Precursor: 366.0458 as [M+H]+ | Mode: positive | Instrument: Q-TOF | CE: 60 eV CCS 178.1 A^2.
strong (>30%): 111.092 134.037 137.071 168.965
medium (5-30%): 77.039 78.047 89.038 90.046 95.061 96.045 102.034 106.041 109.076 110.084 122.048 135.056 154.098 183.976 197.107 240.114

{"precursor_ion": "C15H17BrN3O3+", "fragments": "137.071 C7H9N2O+; 134.037 C6H4N3O+; 111.092 C6H11N2+", "formula": "C15H16BrN3O3", "smiles": "c1ccc(Br)c(C(NC(=O)c2c(C)nn(C)c2C)C(=O)O)c1"}
